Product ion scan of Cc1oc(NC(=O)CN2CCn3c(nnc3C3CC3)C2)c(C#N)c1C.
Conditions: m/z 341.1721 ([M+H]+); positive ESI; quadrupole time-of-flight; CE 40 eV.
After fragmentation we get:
S 30-100%:
121.077 [C7H9N2+] / 122.072 [C6H8N3+] / 124.088 [C6H10N3+] / 149.081 [C7H9N4+] / 149.108 [C9H13N2+] / 163.098 [C8H11N4+] / 164.106 / 177.114 [C9H13N4+] / 341.173 [C17H21N6O2+]
M 5-30%:
94.066 [C6H8N+] / 108.081 [C7H10N+] / 120.082 / 121.088 / 133.077 [C8H9N2+] / 134.085 [C8H10N2+] / 136.088 [C7H10N3+] / 147.092 [C9H11N2+] / 150.107 / 151.101 / 163.087 [C9H11N2O+]
CCS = 177.6
